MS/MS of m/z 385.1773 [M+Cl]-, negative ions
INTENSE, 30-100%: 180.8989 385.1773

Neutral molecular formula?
C20H30O5
Instrument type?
Orbitrap ID-X
CE:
20% (normalized)
